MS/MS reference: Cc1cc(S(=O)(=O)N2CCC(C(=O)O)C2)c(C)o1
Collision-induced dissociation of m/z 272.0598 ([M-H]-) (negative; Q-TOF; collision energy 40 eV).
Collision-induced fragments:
Product m/z  int  assignment
63.9626  31  O2S-
64.9705  43  HO2S-
79.9809  5  H2NO2S-
95.0502  19  C6H7O-
134.0285  100  C4H8NO2S-
159.0119  8  C6H7O3S-
228.0694  4  C10H14NO3S-
